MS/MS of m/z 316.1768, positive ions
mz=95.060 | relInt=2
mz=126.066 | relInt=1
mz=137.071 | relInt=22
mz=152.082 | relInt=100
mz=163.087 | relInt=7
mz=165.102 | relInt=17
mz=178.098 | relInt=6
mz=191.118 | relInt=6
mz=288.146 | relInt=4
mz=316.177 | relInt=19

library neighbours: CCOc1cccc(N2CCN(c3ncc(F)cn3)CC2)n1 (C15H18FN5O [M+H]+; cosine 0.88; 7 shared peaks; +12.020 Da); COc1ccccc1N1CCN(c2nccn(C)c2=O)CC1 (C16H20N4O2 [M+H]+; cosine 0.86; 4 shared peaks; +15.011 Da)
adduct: [M+H]+
candidate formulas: C16H21N5O2 (0.0 ppm), C12H26FNO7 (+0.6 ppm), C11H22ClN9 (+2.7 ppm), C13H22FN5O3 (-3.6 ppm); 12 CHNOPSFCl formulas within 5 ppm
formula: C16H21N5O2
precursor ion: C16H22N5O2+
fragments: 165.102 C9H13N2O+; 152.082 C7H10N3O+; 137.071 C7H9N2O+
smiles: c1cnc(N2CCN(c3cccc(OCC)n3)CC2)nc1OC
instrument: Orbitrap ID-X
collision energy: NCE 30%
